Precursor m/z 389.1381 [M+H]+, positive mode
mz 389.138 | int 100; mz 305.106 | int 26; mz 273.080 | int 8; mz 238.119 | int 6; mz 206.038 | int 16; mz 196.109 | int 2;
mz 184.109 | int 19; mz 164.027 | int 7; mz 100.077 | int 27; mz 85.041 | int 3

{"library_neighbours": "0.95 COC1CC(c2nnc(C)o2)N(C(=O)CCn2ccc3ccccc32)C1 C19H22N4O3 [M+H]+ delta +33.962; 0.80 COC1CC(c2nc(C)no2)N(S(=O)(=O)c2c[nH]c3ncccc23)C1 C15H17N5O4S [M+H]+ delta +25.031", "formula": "C19H21ClN4O3", "fragments": "305.106 C16H18ClN2O2+; 273.080 C15H14ClN2O+; 238.119 C11H16N3O3+; 206.038 C11H9ClNO+; 184.109 C8H14N3O2+; 164.027 C9H7ClN+; 100.077 C5H10NO+", "smiles": "c1cc2cc(Cl)ccc2n1CCC(=O)N1CC(OC)CC1c1nnc(C)o1", "instrument": "Bruker timsTOF Pro 2", "collision_energy": "20 eV", "ccs": "178.9"}
